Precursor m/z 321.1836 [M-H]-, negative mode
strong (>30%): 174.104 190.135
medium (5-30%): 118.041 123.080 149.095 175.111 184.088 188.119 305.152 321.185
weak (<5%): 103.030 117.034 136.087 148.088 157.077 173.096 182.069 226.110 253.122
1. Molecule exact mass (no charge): 322.1906
2. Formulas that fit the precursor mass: C18H22N6 (+0.9 ppm), C17H27ClN4 (-4.8 ppm), C14H30N2O4S (-5.4 ppm), C12H27ClN6O2 (+7.7 ppm), C15H26N6S (-9.6 ppm); 24 CHNOPSFCl formulas within 10 ppm
3. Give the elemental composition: C18H22N6
4. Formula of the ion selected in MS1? C18H21N6-
5. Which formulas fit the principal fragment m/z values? 305.152 C17H17N6-; 190.135 C11H16N3-; 188.119 C11H14N3-; 184.088 C11H10N3-; 175.111 C10H13N3-; 174.104 C10H12N3-; 123.080 C6H9N3-; 118.041 C6H4N3-
6. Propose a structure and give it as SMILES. CC(C)c1n[nH]c(C2CN(c3ccc(C#N)nc3)CC2C2CC2)n1
7. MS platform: Bruker timsTOF Pro 2
8. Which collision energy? 40 eV
9. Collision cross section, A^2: 186.7
